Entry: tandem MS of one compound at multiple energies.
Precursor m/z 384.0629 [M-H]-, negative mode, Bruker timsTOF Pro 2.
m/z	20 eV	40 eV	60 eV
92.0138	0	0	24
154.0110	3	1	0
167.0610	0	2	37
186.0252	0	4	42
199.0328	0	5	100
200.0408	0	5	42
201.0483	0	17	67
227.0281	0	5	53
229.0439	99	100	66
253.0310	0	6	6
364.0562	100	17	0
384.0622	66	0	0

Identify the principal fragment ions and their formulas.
364.0562 C19H11FN3O2S-; 229.0439 C12H9N2OS-; 227.0281 C12H7N2OS-; 186.0252 C10H6N2S-
Candidate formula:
C19H13F2N3O2S
What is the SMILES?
Cc1nc(-c2ccco2)nc2sc(C(=O)Nc3ccc(F)cc3F)c(C)c12
